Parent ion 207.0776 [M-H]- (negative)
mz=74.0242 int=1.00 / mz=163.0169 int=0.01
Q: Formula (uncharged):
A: C10H12N2O3
Q: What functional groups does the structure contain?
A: carboxylic acid, urea, benzene ring
Q: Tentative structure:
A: Cc1cccc(NC(=O)NCC(=O)O)c1
Q: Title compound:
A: 2-{[(3-methylphenyl)carbamoyl]amino}acetic acid
Q: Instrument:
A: Orbitrap ID-X
Q: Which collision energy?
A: 20% (normalized)
